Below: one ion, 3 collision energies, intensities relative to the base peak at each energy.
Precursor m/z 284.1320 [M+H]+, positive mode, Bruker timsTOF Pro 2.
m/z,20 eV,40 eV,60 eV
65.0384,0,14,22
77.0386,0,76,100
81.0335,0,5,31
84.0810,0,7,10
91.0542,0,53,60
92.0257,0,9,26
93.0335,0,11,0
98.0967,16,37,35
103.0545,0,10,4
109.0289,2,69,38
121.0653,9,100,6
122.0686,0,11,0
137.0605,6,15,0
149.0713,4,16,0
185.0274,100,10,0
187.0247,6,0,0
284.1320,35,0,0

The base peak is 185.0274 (C8H9O3S+) when the collision energy is low and 77.0386 (C6H5+) when it is high.
- Give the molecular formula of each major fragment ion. 185.0274 C8H9O3S+, 121.0653 C8H9O+, 103.0545 C8H7+, 98.0967 C6H12N+, 93.0335 C6H5O+, 92.0257 C6H4O+, 91.0542 C7H7+, 77.0386 C6H5+
- Formula: C14H21NO3S
- Give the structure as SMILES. CCOc1ccc(S(=O)(=O)N2CCC(C)CC2)cc1
